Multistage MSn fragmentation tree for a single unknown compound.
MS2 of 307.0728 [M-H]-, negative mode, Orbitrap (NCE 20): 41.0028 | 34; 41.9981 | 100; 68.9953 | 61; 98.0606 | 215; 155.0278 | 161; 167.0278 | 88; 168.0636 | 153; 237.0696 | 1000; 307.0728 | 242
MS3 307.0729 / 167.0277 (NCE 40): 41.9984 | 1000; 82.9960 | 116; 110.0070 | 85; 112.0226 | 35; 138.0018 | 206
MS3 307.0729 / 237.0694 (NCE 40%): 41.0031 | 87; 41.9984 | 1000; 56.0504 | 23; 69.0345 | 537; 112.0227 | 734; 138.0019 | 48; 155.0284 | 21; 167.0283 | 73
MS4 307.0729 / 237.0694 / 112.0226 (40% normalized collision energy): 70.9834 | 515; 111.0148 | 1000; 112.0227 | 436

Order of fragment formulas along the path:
C12H14F3N2O2S-, minus C5H7F3O gives C7H7N2OS-
C12H14F3N2O2S-, minus CHF3 gives C11H13N2O2S-, minus C6H7NO2 gives C5H6NS-
Top-ranked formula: C12H15F3N2O2S
Resolved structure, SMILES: Cc1cscc1NC(=O)N1CCC(O)(C(F)(F)F)CC1
